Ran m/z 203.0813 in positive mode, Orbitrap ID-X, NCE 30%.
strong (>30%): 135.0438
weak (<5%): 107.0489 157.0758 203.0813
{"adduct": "[M+H]+", "formula": "C11H10N2O2", "smiles": "O=C(O)c1cccc(Cn2cccn2)c1"}
